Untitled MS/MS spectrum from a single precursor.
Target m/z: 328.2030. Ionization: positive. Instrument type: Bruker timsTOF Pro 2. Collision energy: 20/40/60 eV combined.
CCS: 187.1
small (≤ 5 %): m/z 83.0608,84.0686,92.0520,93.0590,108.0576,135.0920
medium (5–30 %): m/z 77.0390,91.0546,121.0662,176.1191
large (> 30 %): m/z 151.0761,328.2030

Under [M+H]+, neutral M equals 328.2030 - 1.0073 = 327.1957 Da.
Of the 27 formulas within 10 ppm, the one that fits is C19H25N3O2 (+3.2 ppm, RDBE 9).
Interpretation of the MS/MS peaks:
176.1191 C10H14N3+, loss of C9H12O2
151.0761 C9H11O2+, loss of C10H15N3
121.0662 C8H9O+, loss of C11H17N3O
93.0590 C6H7N+, loss of C13H19N2O2
91.0546 C7H7+, loss of C12H19N3O2; benzyl/tropylium
84.0686 C4H8N2+, loss of C15H18NO2
77.0390 C6H5+, loss of C13H21N3O2; phenyl
Bond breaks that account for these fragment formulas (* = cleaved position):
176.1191 *N1CCN(Cc2ccccn2)CC1
151.0761 *Cc1cc(OC)cc(OC)c1
93.0590 *Cc1ccccn1
84.0686 *N1CCN(*)CC1
We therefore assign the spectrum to COc1cc(CN2CCN(Cc3ccccn3)CC2)cc(OC)c1, a compound of formula C19H25N3O2.
